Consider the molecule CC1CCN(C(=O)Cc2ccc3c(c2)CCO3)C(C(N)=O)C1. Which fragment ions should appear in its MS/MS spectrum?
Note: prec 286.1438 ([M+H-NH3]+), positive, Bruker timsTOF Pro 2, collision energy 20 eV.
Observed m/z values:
- low abundance (≤ 5 %): 149.024
- less abundant (5–30 %): 133.066 [C9H9O+],286.145 [C17H20NO3+]
- abundant (> 30 %): 98.097 [C6H12N+],258.150 [C16H20NO2+]
